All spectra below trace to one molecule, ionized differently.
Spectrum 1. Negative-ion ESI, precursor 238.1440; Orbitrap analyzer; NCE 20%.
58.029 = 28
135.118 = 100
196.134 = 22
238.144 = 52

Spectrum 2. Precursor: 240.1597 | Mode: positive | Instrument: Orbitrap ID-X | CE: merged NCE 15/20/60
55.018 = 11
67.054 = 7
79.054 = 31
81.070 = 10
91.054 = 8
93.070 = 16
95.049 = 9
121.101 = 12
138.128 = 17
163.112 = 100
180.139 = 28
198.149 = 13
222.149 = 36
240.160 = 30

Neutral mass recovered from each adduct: 239.1513 from 238.1440 as [M-H]-; 239.1524 from 240.1597 as [M+H]+.
Which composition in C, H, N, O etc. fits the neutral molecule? C13H21NO3
Main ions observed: from the [M-H]- precursor, 196.134 C11H18NO2-; 135.118 C10H15-; 58.029 C2H4NO-
Molecular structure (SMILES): CCCC=CC=CCC(CC(=O)O)NC(C)=O
Chemical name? (5E,7E)-3-acetamidoundeca-5,7-dienoic acid
